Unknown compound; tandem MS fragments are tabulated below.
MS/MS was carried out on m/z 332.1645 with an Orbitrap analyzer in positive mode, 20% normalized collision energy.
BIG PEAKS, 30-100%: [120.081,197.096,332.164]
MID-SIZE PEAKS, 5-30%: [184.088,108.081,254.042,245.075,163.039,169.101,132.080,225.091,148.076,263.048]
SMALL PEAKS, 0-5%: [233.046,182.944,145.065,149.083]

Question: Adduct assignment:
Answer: [M+H]+
Question: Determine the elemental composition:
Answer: C22H21NO2
Question: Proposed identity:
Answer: N-(3-methylphenyl)-2-[4-(4-methylphenyl)phenoxy]acetamide
Question: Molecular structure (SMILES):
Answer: Cc1ccc(-c2ccc(OCC(=O)Nc3cccc(C)c3)cc2)cc1
